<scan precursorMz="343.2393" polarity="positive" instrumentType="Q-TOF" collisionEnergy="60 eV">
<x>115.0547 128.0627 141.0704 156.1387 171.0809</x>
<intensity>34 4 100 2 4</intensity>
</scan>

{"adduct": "[M+H]+", "formula": "C21H30N2O2", "smiles": "COc1ccc2ccccc2c1CNCC1CCN(CC(C)O)CC1"}
